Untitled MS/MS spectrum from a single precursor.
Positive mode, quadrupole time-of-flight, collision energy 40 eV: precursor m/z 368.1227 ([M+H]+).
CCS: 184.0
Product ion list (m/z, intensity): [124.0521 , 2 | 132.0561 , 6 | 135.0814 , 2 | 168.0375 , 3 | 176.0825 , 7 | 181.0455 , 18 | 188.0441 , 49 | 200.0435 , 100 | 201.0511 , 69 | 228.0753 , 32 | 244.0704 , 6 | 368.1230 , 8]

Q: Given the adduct [M+H]+, what is the neutral mass? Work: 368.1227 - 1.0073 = 367.1154 Da.
Formula: C17H16F3N3O3, +2.9 ppm, RDBE 10 (one of 103 candidates at 10 ppm).
Going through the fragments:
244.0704 C10H9F3N3O+, loss of C7H8O2
228.0753 C10H9F3N3+, loss of C7H8O3
200.0435 C8H5F3N3+, loss of C9H12O3
188.0441 C7H5F3N3+, loss of C10H12O3
132.0561 C7H6N3+, loss of C10H11F3O3
Final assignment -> 1-(4-methoxyphenoxy)-3-[3-(trifluoromethyl)-1H-pyrazolo[4,3-c]pyridin-1-yl]propan-2-ol, C17H16F3N3O3, COc1ccc(OCC(O)Cn2nc(C(F)(F)F)c3cnccc32)cc1
Stereochemistry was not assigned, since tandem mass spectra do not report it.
